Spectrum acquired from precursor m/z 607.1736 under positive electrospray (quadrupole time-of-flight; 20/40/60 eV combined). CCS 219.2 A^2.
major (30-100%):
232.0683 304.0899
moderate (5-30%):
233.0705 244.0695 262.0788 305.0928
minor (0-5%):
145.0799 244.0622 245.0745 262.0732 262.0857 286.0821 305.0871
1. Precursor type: [2M+H]+
2. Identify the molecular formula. C15H11F2N3O2
3. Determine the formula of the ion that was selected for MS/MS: C30H23F4N6O4+
4. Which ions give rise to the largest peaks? 262.0788 C13H10F2N3O+; 232.0683 C12H8F2N3+
5. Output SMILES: O=C1CCN(C(=O)c2ncc(F)cc2F)c2ccccc2N1
